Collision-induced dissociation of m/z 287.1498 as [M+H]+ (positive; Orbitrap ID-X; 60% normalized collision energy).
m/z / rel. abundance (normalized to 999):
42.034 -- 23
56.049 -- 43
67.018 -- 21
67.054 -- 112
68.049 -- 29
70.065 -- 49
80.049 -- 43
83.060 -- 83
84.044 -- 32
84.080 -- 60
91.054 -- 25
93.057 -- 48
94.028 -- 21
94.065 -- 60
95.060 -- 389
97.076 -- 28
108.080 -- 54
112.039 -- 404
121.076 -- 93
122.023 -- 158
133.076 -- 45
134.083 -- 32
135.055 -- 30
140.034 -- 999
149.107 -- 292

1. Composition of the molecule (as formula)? C15H18N4O2
2. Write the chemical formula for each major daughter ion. 149.107 C9H13N2+, 122.023 C6H4NO2+, 121.076 C7H9N2+, 95.060 C5H7N2+, 67.054 C5H7+
3. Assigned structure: Cn1nccc1C1CCCCN1C(=O)c1ccc[nH]c1=O
4. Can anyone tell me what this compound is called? 3-[2-(1-methyl-1H-pyrazol-5-yl)piperidine-1-carbonyl]pyridin-2-ol
